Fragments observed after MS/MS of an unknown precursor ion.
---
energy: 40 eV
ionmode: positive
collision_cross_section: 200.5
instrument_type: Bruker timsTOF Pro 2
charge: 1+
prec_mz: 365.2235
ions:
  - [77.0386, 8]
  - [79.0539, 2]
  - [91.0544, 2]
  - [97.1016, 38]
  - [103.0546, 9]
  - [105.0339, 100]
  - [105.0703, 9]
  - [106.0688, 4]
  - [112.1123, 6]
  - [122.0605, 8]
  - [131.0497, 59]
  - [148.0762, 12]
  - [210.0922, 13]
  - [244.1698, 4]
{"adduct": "[M+H]+", "formula": "C23H28N2O2", "smiles": "O=C(CC(NC(=O)c1ccccc1)c1ccccc1)NC1CCCCCC1"}
